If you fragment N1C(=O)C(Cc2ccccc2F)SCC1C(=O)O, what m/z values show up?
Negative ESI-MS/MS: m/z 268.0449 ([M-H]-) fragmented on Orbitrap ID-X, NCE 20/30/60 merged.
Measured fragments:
m/z 41.998 intensiteit 6 [CNO-],
m/z 72.975 intensiteit 4 [C2HOS-],
m/z 95.030 intensiteit 6 [C6H4F-],
m/z 115.009 intensiteit 4 [C4H5NOS-],
m/z 133.011 intensiteit 24 [C8H5S-],
m/z 135.027 intensiteit 7 [C8H7S-],
m/z 144.045 intensiteit 4 [C9H6NO-],
m/z 170.061 intensiteit 2 [C11H8NO-],
m/z 190.067 intensiteit 15 [C11H9FNO-],
m/z 204.048 intensiteit 100 [C11H10NOS-],
m/z 224.054 intensiteit 4 [C11H11FNOS-],
m/z 268.044 intensiteit 10 [C12H11FNO3S-]
